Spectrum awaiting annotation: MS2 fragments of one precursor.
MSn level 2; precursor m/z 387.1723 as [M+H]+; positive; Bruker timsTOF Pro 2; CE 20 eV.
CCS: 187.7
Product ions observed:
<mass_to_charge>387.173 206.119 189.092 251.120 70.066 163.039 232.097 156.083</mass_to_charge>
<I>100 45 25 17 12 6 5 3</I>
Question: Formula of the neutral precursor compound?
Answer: C21H23FN2O4
Question: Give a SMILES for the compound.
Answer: COc1cc(F)cc(CNC(=O)N2CCCC2c2cccc3c2OCCO3)c1
